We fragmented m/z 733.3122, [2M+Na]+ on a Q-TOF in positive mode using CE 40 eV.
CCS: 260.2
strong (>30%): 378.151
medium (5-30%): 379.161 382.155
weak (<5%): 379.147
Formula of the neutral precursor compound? C16H20F3N5O
Assign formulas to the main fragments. 378.151 C16H20F3N5NaO+
Number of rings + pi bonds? 8
